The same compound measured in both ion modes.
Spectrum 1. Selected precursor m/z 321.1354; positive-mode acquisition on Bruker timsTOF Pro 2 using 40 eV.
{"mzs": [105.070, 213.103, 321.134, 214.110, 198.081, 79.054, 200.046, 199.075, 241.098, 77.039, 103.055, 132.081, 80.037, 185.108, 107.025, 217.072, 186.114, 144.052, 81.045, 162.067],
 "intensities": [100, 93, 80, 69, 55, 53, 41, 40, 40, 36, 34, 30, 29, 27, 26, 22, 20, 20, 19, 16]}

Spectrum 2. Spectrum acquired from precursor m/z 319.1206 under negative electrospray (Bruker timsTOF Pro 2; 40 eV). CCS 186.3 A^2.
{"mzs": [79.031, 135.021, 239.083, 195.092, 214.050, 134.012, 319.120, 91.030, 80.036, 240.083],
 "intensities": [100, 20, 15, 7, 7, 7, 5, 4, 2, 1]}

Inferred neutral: 320.1281 from 321.1354 as [M+H]+, 320.1279 from 319.1206 as [M-H]-
MolecularFormula: C18H16N4O2. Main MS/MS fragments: from the [M-H]- precursor, 239.083 C14H11N2O2-, 214.050 C10H6N4O2-, 195.092 C13H11N2-, 135.021 C6H3N2O2-, 79.031 C4H3N2-. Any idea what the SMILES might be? Cc1ccc(Oc2ccc(NC(=O)c3ccnnc3)cn2)cc1C. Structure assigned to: N-[6-(3,4-dimethylphenoxy)pyridin-3-yl]pyridazine-4-carboxamide.
